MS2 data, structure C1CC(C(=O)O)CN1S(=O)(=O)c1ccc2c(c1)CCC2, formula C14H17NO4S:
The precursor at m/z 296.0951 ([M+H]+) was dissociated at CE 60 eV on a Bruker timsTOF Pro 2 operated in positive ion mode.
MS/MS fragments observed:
TALL: 91.055, 115.055
MEDIUM: 117.070
Ion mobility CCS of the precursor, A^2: 163.4
